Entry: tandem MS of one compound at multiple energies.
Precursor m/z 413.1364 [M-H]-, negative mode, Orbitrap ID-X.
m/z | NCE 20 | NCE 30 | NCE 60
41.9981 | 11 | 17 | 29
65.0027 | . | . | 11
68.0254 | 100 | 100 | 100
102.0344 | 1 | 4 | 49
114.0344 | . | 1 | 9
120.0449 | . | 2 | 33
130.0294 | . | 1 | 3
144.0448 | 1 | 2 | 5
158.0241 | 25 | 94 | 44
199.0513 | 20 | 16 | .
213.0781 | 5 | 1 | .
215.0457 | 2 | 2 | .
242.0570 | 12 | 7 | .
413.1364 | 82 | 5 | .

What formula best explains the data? C22H18N6O3
Give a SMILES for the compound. Cc1noc2nc(-c3ccco3)cc(C(=O)NCc3ccccc3Cn3cncn3)c12
